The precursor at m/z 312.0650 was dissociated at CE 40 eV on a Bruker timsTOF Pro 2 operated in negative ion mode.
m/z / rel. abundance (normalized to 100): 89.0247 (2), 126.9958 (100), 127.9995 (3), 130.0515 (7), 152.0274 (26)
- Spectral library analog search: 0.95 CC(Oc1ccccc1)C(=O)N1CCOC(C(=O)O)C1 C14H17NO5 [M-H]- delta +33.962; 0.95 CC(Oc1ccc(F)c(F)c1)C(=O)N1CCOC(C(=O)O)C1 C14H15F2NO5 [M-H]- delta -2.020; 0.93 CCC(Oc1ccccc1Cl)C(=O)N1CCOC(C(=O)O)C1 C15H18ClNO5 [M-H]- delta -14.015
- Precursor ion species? [M-H]-
- Possible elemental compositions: C14H16ClNO5 (+1.8 ppm), C10H14F3N3O3S (+4.7 ppm), C21H9F2N (+6.3 ppm), C14H17Cl2N3O (-8.3 ppm); 60 CHNOPSFCl formulas within 10 ppm
- What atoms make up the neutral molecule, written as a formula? C14H16ClNO5
- Please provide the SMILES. CC(Oc1ccc(Cl)cc1)C(=O)N1CCOC(C(=O)O)C1
